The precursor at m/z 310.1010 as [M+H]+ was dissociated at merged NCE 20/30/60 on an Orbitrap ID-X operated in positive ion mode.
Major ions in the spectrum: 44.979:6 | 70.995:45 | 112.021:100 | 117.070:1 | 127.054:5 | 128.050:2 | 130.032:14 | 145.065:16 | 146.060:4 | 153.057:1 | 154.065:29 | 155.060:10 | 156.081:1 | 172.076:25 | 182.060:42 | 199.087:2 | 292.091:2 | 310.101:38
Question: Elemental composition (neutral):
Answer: C17H15N3OS
Question: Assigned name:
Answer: N-[(2-methyl-1,3-thiazol-4-yl)methyl]-5-phenylpyridine-3-carboxamide
Question: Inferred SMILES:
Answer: Cc1nc(CNC(=O)c2cncc(-c3ccccc3)c2)cs1
